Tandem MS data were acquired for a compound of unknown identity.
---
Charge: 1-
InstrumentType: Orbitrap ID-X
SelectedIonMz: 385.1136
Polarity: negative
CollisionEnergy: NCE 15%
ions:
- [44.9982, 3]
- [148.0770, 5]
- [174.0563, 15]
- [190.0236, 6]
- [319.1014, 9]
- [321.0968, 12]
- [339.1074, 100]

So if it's [M+HCOO]-, the molecule itself is 385.1136 - 44.9982 = 340.1154 Da.
Of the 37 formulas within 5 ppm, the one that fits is C15H15F3N4O2 (+2.0 ppm, RDBE 9).
Peak-by-peak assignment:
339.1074 C15H14F3N4O2-, loss of formic acid from the adduct (CH2O2)
321.0968 C15H12F3N4O-, loss of CH4O3
319.1014 C15H13F2N4O2-, loss of CH3FO2
190.0236 C6H3F3N3O-, loss of C10H13NO3
174.0563 C10H8NO2-, loss of C6H8F3N3O2
148.0770 C9H10NO-, loss of C7H6F3N3O3
Possible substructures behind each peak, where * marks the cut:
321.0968 *C1Cc2ccccc2C1NC(=O)Nc1cnn(CC(F)(F)F)c1
190.0236 *C(=O)Nc1cnn(CC(F)(F)F)c1
174.0563 *C(=O)NC1c2ccccc2CC1O
148.0770 *NC1c2ccccc2CC1O
Compound: O=C(Nc1cnn(CC(F)(F)F)c1)NC1c2ccccc2CC1O; Formula: C15H15F3N4O2
Isomers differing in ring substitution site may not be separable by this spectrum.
